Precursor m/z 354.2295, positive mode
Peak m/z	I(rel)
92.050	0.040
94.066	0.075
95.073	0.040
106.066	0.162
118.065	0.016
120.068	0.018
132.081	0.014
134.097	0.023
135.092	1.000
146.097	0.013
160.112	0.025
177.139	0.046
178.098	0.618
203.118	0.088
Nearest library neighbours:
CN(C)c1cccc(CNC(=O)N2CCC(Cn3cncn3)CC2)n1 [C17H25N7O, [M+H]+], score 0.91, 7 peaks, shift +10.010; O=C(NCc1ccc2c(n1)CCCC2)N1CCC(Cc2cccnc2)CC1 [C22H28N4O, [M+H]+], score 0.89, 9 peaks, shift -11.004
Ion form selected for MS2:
[M+H]+
Which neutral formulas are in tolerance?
C20H27N5O (+1.9 ppm), C16H35NO5S (-3.9 ppm), C16H33ClFN3O2 (-6.5 ppm); 22 CHNOPSFCl formulas within 10 ppm
Give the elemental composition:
C20H27N5O
Which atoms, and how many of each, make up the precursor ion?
C20H28N5O+
Which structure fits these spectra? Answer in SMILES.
CN(C)c1cccc(CNC(=O)N2CCC(Cc3cccnc3)CC2)n1
Instrument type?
Bruker timsTOF Pro 2
CE:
40 eV
CCS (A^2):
182.4
